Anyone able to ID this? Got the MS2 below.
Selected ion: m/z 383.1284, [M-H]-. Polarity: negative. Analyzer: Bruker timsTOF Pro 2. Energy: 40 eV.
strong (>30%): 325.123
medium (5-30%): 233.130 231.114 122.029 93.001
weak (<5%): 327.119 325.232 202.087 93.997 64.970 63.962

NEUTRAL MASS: 384.1355
PRECURSOR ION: C17H23N2O6S-
FORMULA: C17H24N2O6S
SMILES: CCS(=O)(=O)N(C)C1CCN(C(=O)c2cccc(OCC(=O)O)c2)CC1
